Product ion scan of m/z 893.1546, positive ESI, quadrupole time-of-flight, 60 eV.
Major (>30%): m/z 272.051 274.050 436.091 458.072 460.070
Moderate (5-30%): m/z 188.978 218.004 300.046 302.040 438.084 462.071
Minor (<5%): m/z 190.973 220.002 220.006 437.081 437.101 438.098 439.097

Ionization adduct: [2M+Na]+. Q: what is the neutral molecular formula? C20H19ClFN3O3S. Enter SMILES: c1cc(-c2noc(C3CCCN(S(=O)(=O)c4ccc(C)cc4Cl)C3)n2)ccc1F.
